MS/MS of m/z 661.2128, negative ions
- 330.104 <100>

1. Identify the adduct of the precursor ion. [2M-H]-
2. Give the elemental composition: C15H17N5O2S
3. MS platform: Bruker timsTOF Pro 2
4. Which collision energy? 20 eV
5. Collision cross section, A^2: 237.3
